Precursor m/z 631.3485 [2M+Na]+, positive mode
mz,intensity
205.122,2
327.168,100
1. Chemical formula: C17H24N2O3
2. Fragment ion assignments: 327.168 C17H24N2NaO3+
3. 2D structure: CN(CC1CCCCO1)C(=O)c1ccnc(OC2CCC2)c1
4. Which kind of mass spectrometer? Bruker timsTOF Pro 2
5. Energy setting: 40 eV
6. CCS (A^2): 262.6
